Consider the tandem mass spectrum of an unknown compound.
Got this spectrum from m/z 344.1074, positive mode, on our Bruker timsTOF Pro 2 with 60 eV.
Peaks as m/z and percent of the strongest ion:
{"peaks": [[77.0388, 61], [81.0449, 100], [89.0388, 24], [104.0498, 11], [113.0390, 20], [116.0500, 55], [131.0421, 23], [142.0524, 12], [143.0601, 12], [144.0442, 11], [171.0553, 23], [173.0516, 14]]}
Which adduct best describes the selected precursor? [M+H]+. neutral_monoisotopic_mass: 343.0993. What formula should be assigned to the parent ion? C15H12F2N7O+. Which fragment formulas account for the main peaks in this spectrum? 131.0421 C5H5F2N2+, 81.0449 C4H5N2+, 77.0388 C6H5+. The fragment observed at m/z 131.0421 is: C5H5F2N2+. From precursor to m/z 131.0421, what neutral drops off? C10H7N5O. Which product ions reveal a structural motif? 77.0388 = phenyl. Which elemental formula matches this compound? C15H11F2N7O. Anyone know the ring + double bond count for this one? 13. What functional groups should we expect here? benzene ring; imidazole; pyrazole. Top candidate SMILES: n1(Cc2nccn2C(F)F)nnc2c(cnn2-c2ccccc2)c1=O.
